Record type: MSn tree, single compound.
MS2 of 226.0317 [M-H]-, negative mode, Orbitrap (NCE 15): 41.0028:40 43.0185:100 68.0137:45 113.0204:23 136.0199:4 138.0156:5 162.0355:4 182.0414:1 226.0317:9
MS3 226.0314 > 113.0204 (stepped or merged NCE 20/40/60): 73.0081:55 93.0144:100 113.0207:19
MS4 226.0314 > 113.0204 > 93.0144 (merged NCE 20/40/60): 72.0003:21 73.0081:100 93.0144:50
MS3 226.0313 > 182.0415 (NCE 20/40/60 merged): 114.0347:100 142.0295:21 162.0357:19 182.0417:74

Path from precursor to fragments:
C10H6F2NO3- -(C4H3NO3)-> C6H3F2- -(FH)-> C6H2F-
C10H6F2NO3- -(CO2)-> C9H6F2NO-
- Proposed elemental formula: C10H7F2NO3
- Please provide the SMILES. C1(C(=O)O)CC(c2cc(F)ccc2F)=NO1
